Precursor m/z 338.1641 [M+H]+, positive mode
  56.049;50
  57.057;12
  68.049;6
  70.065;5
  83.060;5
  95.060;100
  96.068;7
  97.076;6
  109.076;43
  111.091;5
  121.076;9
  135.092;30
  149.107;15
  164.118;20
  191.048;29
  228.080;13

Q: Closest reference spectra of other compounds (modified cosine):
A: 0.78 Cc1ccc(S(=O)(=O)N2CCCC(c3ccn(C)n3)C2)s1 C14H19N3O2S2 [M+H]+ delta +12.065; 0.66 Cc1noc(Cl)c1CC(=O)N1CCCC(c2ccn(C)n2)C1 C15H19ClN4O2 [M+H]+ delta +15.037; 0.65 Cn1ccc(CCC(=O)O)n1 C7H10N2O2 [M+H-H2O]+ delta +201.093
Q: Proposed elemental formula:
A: C15H23N5O2S
Q: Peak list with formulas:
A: 164.118 C9H14N3+, 135.092 C8H11N2+, 109.076 C6H9N2+, 95.060 C5H7N2+, 56.049 C3H6N+
Q: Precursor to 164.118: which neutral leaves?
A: C6H10N2O2S
Q: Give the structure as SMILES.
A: CCn1cc(S(=O)(=O)N2CCCC(c3ccn(C)n3)C2)nc1C
Q: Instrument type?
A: Orbitrap ID-X
Q: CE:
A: NCE 60
